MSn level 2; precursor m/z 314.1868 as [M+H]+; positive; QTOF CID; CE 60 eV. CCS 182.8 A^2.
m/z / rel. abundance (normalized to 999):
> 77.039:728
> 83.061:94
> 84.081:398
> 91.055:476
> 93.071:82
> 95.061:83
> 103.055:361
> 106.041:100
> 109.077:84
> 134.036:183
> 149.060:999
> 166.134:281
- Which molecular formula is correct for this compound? C18H23N3O2
- Suggested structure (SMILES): CCc1ccc(C(=O)N2CCC(c3ccnn3C)CC2)c(O)c1
- Putative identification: 5-ethyl-2-[4-(1-methyl-1H-pyrazol-5-yl)piperidine-1-carbonyl]phenol
